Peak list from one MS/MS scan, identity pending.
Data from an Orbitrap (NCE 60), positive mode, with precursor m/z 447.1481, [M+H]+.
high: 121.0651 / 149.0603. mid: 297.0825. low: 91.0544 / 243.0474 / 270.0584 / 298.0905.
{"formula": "C24H22N4O3S", "smiles": "c1(Cn2nc(-c3ccccc3)c3sc(N4CCCC4)nc3c2=O)ccc(C(=O)OC)cc1"}
